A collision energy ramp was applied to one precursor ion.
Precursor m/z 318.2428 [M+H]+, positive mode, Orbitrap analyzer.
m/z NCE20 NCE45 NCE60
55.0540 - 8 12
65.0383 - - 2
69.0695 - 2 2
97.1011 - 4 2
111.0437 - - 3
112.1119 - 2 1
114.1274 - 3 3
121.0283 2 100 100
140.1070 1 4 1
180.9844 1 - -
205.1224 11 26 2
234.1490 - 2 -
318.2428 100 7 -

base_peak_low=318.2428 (C20H32NO2+); base_peak_high=121.0283 (C7H5O2+)
1. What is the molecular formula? C20H31NO2
2. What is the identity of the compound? (3,5-dimethylpiperidin-1-yl)[4-(hexyloxy)phenyl]methanone
3. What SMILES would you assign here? CCCCCCOc1ccc(C(=O)N2CC(C)CC(C)C2)cc1
